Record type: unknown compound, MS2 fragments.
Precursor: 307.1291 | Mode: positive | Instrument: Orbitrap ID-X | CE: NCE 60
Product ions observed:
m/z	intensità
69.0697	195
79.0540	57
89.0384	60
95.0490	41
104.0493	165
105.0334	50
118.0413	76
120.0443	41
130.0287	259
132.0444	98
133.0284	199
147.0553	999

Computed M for [M+H]+: 307.1291 - 1.0073 = 306.1218
Tolerance 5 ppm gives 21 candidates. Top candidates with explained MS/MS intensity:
C15H18N2O5 +0.8 ppm, 100%
C16H14N6O -3.5 ppm, 91%
C8H16ClFN10 -4.5 ppm, 33%
m/z 133.0284 fits C15H18N2O5 (as C8H5O2+) and rules out C16H14N6O.
Scoring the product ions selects C15H18N2O5 (mass error +0.8 ppm, RDBE 8).
Annotated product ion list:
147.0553 C8H7N2O+, loss of C7H12O4
133.0284 C8H5O2+, loss of C7H14N2O3
132.0444 C8H6NO+, loss of C7H13NO4
130.0287 C8H4NO+, loss of C7H15NO4
104.0493 C7H6N+, loss of C8H13NO5
89.0384 C7H5+, loss of C8H14N2O5
69.0697 C5H9+, loss of C10H10N2O5
Explained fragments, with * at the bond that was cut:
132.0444 *N=Cc1ccccc1C(*)=O
130.0287 *N=Cc1ccccc1C(*)=O
104.0493 *N=Cc1ccccc1*
69.0697 *CCCCC*
The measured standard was IDE1 (C15H18N2O5), SMILES O=C(O)CCCCCC(=O)NN=Cc1ccccc1C(=O)O.
Which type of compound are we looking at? Benzenoids > Benzene and substituted derivatives > Benzoic acids and derivatives
